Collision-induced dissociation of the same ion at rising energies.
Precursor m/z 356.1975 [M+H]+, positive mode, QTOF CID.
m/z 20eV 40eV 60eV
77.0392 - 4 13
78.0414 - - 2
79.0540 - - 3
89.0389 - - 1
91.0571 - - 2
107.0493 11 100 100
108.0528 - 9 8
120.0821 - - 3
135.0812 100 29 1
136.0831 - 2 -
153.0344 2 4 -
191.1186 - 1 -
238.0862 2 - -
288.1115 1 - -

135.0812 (C9H11O+) is most intense at low collision energy but is overtaken by 107.0493 (C7H7O+) at high collision energy.
What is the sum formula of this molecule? C20H25N3O3
Any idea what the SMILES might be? CCOc1ccc(CN(C)CC(=O)Nc2ccc(NC(C)=O)cc2)cc1
